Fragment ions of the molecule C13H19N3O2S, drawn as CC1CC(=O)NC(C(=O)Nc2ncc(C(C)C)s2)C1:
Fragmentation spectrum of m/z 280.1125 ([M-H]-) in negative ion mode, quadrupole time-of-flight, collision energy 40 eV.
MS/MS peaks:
97.995/0.306
99.003/0.029
125.018/0.093
138.056/0.029
140.041/0.029
141.050/0.239
180.078/1.000
CCS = 172.1
